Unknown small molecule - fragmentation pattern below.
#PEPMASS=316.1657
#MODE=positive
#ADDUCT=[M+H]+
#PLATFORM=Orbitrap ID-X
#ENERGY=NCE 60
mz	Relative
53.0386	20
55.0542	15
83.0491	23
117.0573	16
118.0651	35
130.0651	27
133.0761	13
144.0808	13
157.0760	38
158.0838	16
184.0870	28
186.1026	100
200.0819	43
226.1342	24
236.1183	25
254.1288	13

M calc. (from [M+H]+): 316.1657 - 1.0073 = 315.1584 Da
Filtering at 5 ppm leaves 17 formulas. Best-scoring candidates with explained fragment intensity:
C8H23FN7O3P +0.1 ppm, 86%
C17H21N3O3 +0.4 ppm, 95%
C11H22N7O2P +3.7 ppm, 53%
Fragment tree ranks C17H21N3O3 first (+0.4 ppm, RDBE 9).
Formulas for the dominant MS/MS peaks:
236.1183 C15H14N3+, loss of C2H8O3
226.1342 C14H16N3+, loss of C3H6O3
200.0819 C11H10N3O+, loss of C6H12O2
186.1026 C11H12N3+, loss of C6H10O3
184.0870 C11H10N3+, loss of C6H12O3
157.0760 C10H9N2+, loss of C7H13NO3
83.0491 C5H7O+, loss of C12H15N3O2
For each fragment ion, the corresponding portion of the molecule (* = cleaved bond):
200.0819 *C(=O)Nc1cc(C)n(-c2ccccc2)n1
157.0760 *c1cc(C)n(-c2ccccc2)n1
83.0491 *C1(*)CCOCC1
Match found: C17H21N3O3 / COC1(C(=O)Nc2cc(C)n(-c3ccccc3)n2)CCOCC1
